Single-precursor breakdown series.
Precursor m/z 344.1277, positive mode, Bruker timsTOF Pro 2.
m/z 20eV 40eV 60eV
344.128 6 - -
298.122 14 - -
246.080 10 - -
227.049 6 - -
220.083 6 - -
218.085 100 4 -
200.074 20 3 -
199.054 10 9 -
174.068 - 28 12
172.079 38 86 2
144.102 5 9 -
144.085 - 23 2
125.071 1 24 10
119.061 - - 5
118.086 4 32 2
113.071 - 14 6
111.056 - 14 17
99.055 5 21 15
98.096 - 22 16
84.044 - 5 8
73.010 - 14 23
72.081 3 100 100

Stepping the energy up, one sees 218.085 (C9H16NO3S+) lose its lead to 72.081 (C4H10N+).
- Precursor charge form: [M+H]+
- Assign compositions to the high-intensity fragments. 298.122 C13H20N3O3S+; 218.085 C9H16NO3S+; 200.074 C9H14NO2S+; 199.054 C8H11N2O2S+; 172.079 C8H14NOS+; 144.085 C7H14NS+; 125.071 C6H9N2O+; 118.086 C5H12NO2+
- Neutral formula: C14H21N3O5S
- Which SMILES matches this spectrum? N(C(=O)C(C)SCC(=O)NC(C(=O)O)C(C)C)c1cc(C)on1
